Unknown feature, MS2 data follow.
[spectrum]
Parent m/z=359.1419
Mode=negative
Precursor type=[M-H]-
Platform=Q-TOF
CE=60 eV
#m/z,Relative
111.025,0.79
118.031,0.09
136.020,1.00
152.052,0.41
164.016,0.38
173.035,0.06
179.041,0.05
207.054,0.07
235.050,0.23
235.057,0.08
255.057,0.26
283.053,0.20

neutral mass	360.1485
precursor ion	C19H20FN2O4-
fragments	173.035 C9H5N2O2-; 152.052 C8H7FNO-; 111.025 C6H4FO-
formula	C19H21FN2O4
rdbe	10
smiles	c1(NC(=O)OCC)cccc(C(=O)N(C)Cc2ccc(OC)c(F)c2)c1
